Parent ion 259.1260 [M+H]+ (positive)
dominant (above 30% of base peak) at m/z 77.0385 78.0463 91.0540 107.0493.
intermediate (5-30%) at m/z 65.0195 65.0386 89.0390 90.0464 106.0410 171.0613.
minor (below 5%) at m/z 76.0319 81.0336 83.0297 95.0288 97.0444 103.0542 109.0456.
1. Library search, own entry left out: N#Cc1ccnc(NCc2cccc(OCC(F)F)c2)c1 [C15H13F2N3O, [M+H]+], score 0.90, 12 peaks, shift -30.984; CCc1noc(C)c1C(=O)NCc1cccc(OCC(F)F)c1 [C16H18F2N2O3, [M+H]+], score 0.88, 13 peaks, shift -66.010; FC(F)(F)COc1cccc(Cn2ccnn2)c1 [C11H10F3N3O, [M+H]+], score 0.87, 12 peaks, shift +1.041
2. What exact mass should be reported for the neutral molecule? 258.1180
3. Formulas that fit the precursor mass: C14H20ClFO (+0.2 ppm), C12H16F2N2O2 (+2.9 ppm), C10H21F2O3P (-3.5 ppm), C14H23ClS (-8.4 ppm); 14 CHNOPSFCl formulas within 10 ppm
4. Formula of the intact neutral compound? C12H16F2N2O2
5. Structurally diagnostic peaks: 91.0540 = benzyl/tropylium; 77.0385 = phenyl
6. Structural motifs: urea, benzene ring
7. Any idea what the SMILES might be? N(CC)C(=O)NCc1cccc(OCC(F)F)c1
8. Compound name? 1-{[3-(2,2-difluoroethoxy)phenyl]methyl}-3-ethylurea
9. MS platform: Bruker timsTOF Pro 2
10. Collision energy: 60 eV
11. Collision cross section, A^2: 157.0
